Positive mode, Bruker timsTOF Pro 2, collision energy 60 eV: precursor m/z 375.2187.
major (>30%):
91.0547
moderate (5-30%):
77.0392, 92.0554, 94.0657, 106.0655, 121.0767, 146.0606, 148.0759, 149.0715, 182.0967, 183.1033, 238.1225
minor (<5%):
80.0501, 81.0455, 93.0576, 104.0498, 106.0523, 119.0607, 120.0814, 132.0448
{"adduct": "[M+H]+", "neutral_mass": "374.2107", "precursor_ion": "C23H27N4O+", "formula": "C23H26N4O", "groups": "amide; aniline nitrogen; benzene ring; pyrazole", "smiles": "c1cc(N(CC)Cc2ccccc2)ccc1C(=O)NC1CCc2[nH]ncc2C1"}
